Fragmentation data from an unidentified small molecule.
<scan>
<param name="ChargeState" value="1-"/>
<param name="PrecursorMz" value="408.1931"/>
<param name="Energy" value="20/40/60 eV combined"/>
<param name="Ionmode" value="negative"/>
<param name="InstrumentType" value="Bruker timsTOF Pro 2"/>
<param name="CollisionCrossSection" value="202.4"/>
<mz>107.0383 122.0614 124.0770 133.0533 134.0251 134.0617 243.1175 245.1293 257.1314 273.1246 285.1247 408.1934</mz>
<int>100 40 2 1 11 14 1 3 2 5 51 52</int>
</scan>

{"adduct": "[M-H]-", "formula": "C23H27N3O4", "groups": "amide; methoxy; tertiary amine; benzene ring; piperidine", "smiles": "COc1ccccc1NC(=O)CN1CCCCC1C(=O)Nc1ccc2c(c1)CCO2", "name": "N-(2,3-dihydro-1-benzofuran-5-yl)-1-{[(2-methoxyphenyl)carbamoyl]methyl}piperidine-2-carboxamide"}
